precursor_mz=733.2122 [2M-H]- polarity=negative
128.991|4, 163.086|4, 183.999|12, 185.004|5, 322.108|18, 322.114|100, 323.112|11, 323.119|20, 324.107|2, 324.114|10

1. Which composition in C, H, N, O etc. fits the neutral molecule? C17H19ClFN3O3
2. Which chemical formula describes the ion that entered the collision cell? C34H37Cl2F2N6O6-
3. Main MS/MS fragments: 128.991 C6H3ClF-
4. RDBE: 9
5. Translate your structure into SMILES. Cc1nn(C)c(C)c1C(C)C(=O)NC(C(=O)O)c1ccc(Cl)c(F)c1
6. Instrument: Bruker timsTOF Pro 2
7. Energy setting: 60 eV
8. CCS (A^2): 255.8
